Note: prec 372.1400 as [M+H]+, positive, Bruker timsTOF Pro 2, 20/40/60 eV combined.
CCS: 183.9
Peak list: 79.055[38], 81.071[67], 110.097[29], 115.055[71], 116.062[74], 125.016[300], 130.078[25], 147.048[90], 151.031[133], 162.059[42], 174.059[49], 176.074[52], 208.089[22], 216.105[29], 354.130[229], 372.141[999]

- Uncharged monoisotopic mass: 371.1322
- Which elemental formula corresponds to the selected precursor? C18H27ClNO3S+
- Fragment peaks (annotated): 354.130 C18H25ClNO2S+; 151.031 C9H8Cl+; 125.016 C7H6Cl+
- Which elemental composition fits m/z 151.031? C9H8Cl+
- What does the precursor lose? H2O (water) to 354.130
- Which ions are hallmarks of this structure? 125.016 = chlorobenzyl
- Empirical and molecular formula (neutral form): C18H26ClNO3S
- how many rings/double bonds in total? 6
- Which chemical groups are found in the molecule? sulfone; alcohol; tertiary amine; benzene ring; piperidine; aryl chloride
- Enter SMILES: O=S1(=O)CCC(O)(CN2CCCCC2Cc2cccc(Cl)c2)CC1
- Annotated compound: 4-({2-[(3-chlorophenyl)methyl]piperidin-1-yl}methyl)-4-hydroxy-1lambda6-thiane-1,1-dione
